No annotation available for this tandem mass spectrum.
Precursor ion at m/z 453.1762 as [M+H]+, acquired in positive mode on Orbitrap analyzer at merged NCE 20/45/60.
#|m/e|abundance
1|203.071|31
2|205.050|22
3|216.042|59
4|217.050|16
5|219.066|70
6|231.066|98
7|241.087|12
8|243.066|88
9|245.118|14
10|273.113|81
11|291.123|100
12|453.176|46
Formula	C22H28O10
Np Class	Polyketides / Chromanes
Smiles	COc1c2c(cc3oc(C)cc(=O)c13)OC(C(C)(C)OC1OC(CO)C(O)C(O)C1O)C2
Name	5-O-Methylvisammioside
